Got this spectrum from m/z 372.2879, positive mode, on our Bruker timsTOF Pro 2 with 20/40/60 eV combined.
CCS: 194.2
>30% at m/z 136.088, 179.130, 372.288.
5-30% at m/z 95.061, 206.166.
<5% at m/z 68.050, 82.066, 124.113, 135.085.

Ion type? [M+H]+
What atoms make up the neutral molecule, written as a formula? C20H33N7
Structure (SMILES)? n1nc(CN(C)CC2CCCN(CC)C2c2cnn(C)c2)n(C)c1C1CC1
